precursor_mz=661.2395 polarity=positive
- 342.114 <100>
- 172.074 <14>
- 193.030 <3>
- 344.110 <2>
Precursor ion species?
[2M+Na]+
Predicted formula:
C17H21NO3S
Which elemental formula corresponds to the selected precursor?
C34H42N2NaO6S2+
Fragment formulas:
342.114 C17H21NNaO3S+, 172.074 C9H11NNaO+
What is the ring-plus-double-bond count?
8
Structure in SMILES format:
C#CCNC(=O)C1(S(=O)(=O)c2cc(C)ccc2C)CCCC1
Instrument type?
Bruker timsTOF Pro 2
Collision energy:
20/40/60 eV combined
CCS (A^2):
249.8
